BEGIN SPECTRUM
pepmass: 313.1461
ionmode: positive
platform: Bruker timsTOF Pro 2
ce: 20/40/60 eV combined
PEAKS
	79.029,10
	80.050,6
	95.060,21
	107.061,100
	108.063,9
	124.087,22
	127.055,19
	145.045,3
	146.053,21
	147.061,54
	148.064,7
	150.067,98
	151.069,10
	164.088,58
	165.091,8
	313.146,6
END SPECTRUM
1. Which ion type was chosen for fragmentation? [M+H]+
2. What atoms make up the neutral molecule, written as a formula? C17H17FN4O
3. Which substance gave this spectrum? 3-{4-fluoro-1H,1aH,6H,6aH-cyclopropa[a]inden-1-yl}-1-[2-(pyrazin-2-yl)ethyl]urea
4. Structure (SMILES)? O=C(NCCc1cnccn1)NC1C2Cc3cc(F)ccc3C21
